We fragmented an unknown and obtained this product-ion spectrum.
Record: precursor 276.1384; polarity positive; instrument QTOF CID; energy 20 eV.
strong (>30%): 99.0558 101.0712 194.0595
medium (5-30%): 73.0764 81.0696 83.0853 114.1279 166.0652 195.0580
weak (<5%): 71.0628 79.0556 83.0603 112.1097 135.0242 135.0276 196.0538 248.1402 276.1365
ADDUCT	[M+H]+
FORMULA	C11H21N3O3S
SMILES	CN(C1CCCCC1)S(=O)(=O)N1CCNC(=O)C1
